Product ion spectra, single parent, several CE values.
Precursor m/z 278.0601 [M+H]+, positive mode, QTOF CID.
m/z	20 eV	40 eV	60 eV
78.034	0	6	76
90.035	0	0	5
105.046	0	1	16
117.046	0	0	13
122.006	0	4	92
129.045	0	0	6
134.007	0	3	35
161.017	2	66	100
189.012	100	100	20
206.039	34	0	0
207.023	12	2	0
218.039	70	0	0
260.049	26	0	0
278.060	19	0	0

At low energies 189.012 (C9H5N2OS+) dominates the spectrum; 161.017 (C8H5N2S+) does so at high energies.
Q: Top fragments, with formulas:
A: 260.049 C12H10N3O2S+; 218.039 C10H8N3OS+; 206.039 C9H8N3OS+; 189.012 C9H5N2OS+; 161.017 C8H5N2S+; 78.034 C5H4N+
Q: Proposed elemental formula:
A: C12H11N3O3S
Q: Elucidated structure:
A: O=C(O)CCNC(=O)c1csc(-c2ccccn2)n1
